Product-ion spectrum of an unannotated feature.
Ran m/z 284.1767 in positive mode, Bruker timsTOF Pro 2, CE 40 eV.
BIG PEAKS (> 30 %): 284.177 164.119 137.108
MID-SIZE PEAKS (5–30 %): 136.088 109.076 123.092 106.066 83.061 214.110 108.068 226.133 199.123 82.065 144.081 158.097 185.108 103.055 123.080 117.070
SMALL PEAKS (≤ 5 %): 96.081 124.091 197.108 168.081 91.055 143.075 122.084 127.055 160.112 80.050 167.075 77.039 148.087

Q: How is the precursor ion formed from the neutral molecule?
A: [M+H]+
Q: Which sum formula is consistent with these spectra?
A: C17H21N3O
Q: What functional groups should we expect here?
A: aniline nitrogen, benzene ring, morpholine, pyrimidine
Q: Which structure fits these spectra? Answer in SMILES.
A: Cc1cc(N2CC(C)OC(c3ccccc3)C2)nc(C)n1
